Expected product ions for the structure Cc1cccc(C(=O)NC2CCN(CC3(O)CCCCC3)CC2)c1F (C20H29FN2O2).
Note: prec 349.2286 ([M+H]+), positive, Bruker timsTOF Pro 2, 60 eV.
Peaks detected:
137.0402:999[C8H6FO+] 109.0452:182[C7H6F+] 95.0859:131[C7H11+] 67.0543:48[C5H7+] 206.0979:48[C12H13FNO+] 93.0703:43[C7H9+] 83.0291:32 84.0811:24[C5H10N+]
